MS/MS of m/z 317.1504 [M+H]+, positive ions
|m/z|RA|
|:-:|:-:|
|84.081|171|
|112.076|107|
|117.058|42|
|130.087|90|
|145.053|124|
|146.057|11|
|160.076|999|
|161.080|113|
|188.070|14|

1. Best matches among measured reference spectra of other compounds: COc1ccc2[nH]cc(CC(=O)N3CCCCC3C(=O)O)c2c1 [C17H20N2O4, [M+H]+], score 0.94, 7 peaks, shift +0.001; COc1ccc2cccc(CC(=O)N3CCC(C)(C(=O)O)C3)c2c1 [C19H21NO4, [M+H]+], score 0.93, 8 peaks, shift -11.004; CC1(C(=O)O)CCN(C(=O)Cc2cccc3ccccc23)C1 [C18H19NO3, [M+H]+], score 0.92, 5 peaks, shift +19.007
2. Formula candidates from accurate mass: C17H20N2O4 (+2.6 ppm), C15H17FN6O (-5.3 ppm), C9H25ClN6O2S (-5.4 ppm), C18H21FN2S (+6.9 ppm), C7H22Cl2N10 (+8.0 ppm); 45 CHNOPSFCl formulas within 10 ppm
3. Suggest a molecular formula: C17H20N2O4
4. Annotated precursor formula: C17H21N2O4+
5. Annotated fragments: 160.076 C10H10NO+, 145.053 C9H7NO+, 130.087 C6H12NO2+, 117.058 C8H7N+, 112.076 C6H10NO+, 84.081 C5H10N+
6. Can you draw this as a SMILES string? COc1ccc2[nH]cc(CC(=O)N3CCC(C)(C(=O)O)C3)c2c1
7. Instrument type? Bruker timsTOF Pro 2
8. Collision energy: 40 eV
9. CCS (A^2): 175.7
